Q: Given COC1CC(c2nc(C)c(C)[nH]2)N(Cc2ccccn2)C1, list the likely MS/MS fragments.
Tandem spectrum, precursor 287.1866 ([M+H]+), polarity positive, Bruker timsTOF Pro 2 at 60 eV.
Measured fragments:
[65.0395 6 <C5H5+> / 80.0504 26 <C5H6N+> / 84.0449 4 <C4H6NO+> / 92.0499 100 <C6H6N+> / 97.0767 11 <C5H9N2+> / 109.0767 5 <C6H9N2+> / 117.0580 5 <C8H7N+> / 130.0655 10 <C9H8N+> / 132.0803 4 <C9H10N+> / 142.0651 4 <C10H8N+> / 147.0919 17 <C9H11N2+> / 159.0920 18 <C10H11N2+>]
